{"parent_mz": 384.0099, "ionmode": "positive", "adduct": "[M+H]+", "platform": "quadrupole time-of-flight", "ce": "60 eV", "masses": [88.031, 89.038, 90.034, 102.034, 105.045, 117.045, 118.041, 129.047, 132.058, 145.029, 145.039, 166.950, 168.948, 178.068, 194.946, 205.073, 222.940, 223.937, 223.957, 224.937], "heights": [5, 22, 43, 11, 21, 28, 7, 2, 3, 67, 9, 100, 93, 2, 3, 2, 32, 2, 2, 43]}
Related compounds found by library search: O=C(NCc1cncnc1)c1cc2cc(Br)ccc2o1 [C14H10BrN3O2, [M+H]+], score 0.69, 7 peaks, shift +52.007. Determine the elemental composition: C16H10BrN5O2. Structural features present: amide, benzene ring, furan, aryl bromide. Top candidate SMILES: O=C(Nc1cccc(-c2nnn[nH]2)c1)c1cc2cc(Br)ccc2o1.
